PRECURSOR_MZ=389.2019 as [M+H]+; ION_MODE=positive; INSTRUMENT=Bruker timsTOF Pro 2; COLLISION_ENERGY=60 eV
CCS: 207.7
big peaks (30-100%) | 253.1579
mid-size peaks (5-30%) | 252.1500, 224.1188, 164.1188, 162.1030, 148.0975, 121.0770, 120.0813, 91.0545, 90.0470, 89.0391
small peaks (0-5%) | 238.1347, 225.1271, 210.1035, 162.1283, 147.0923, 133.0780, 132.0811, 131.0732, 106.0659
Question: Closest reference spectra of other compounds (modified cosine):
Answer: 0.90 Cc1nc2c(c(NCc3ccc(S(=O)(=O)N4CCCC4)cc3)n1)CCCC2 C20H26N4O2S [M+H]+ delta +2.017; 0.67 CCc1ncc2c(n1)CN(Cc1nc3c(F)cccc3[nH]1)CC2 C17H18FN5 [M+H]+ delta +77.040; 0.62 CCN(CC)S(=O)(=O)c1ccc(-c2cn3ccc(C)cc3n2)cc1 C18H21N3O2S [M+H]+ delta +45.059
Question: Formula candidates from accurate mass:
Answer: C21H34Cl2O2 (+2.7 ppm), C20H28N4O2S (+3.4 ppm), C12H24N10O5 (+3.9 ppm), C19H27F3N2O3 (-7.1 ppm); 84 CHNOPSFCl formulas within 10 ppm
Question: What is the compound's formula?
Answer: C20H28N4O2S
Question: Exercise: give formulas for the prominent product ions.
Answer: 252.1500 C16H18N3+; 164.1188 C9H14N3+; 162.1030 C9H12N3+; 121.0770 C7H9N2+; 90.0470 C7H6+
Question: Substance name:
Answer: N-methyl-4-{[(2-methyl-5,6,7,8-tetrahydroquinazolin-4-yl)amino]methyl}-N-(propan-2-yl)benzene-1-sulfonamide
Question: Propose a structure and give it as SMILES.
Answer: Cc1nc2c(c(NCc3ccc(S(=O)(=O)N(C)C(C)C)cc3)n1)CCCC2
